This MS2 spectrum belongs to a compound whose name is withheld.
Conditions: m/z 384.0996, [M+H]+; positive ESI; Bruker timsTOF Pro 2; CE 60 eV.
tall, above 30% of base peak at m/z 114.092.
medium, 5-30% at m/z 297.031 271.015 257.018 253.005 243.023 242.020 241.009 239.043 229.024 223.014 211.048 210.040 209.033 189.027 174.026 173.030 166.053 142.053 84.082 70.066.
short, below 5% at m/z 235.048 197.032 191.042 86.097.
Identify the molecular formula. C17H16F3N3O2S. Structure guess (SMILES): N#Cc1c(C(F)(F)F)cc(-c2ccco2)nc1SCCN1CCOCC1.
